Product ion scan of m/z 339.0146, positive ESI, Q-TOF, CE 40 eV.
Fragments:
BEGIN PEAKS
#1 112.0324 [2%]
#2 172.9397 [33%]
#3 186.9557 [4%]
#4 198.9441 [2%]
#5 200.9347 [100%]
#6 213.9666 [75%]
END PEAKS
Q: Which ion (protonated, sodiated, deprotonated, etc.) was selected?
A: [M+H]+
Q: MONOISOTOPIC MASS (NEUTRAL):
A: 338.0066
Q: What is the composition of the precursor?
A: C14H13BrFN2O2+
Q: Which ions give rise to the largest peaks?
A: 213.9666 C8H6BrFN+; 200.9347 C7H3BrFO+; 172.9397 C6H3BrF+
Q: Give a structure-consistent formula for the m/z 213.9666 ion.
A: C8H6BrFN+
Q: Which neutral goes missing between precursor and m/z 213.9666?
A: C6H7NO2
Q: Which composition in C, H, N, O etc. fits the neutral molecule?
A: C14H12BrFN2O2
Q: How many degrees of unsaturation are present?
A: 9
Q: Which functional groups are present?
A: amide; methoxy; benzene ring; pyridine; aryl fluoride; aryl bromide
Q: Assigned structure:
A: O(C)c1cccnc1N(C)C(=O)c1cc(F)ccc1Br
